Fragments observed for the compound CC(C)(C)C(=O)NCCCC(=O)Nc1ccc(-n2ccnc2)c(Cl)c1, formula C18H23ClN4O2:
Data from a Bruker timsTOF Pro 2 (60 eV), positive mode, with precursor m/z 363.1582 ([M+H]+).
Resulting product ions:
132.069 <809> 159.080 <508> 166.030 <417> 193.041 <908> 194.048 <1000>(C9H9ClN3+) 220.028 <531>(C10H7ClN3O+)
234.044 <643>(C11H9ClN3O+)
